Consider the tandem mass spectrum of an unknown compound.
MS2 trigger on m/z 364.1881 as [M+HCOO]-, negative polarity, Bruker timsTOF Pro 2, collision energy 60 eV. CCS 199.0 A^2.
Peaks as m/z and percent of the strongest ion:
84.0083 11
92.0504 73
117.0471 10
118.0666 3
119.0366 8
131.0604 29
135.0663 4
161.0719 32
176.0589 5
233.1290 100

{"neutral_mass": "319.1896", "precursor_ion": "C18H26N3O5-", "fragments": "233.1290 C13H17N2O2-; 176.0589 C9H8N2O2-; 161.0719 C9H9N2O-; 131.0604 C8H7N2-; 117.0471 C7H5N2-; 92.0504 C6H6N-; 84.0083 C3H2NO2-", "formula": "C17H25N3O3", "rdbe": "7", "groups": "amide; urea; benzene ring; morpholine", "smiles": "C(C)(C)NC(=O)Nc1ccc(C(=O)N2CCOCC2(C)C)cc1"}
